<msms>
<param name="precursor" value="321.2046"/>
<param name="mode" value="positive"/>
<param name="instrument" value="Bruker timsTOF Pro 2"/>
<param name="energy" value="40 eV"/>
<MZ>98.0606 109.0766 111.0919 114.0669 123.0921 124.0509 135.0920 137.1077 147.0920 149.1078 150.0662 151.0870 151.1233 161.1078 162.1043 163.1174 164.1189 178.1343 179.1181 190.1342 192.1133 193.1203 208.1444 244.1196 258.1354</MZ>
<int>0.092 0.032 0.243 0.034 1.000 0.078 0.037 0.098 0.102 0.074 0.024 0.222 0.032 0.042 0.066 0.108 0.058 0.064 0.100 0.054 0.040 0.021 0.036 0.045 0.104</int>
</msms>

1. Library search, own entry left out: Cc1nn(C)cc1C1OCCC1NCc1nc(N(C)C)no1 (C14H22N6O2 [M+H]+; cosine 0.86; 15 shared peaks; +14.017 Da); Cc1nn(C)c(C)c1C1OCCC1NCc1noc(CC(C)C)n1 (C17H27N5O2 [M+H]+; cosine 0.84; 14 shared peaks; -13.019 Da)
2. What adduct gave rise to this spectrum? [M+H]+
3. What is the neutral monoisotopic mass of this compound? 320.1961
4. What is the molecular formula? C15H24N6O2
5. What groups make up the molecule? secondary amine; pyrazole
6. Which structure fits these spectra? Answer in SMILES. Cc1nn(C)c(C)c1C1OCCC1NCc1nc(N(C)C)no1
